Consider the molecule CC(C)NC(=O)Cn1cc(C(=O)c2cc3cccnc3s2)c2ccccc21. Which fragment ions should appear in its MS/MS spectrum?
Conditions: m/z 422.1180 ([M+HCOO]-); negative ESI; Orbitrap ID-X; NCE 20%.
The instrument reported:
<mz>376.1108 291.0587 44.9978</mz>
<rel_int>1000 781 410</rel_int>
<ann>"C21H18N3O2S-" "C17H11N2OS-" ""</ann>
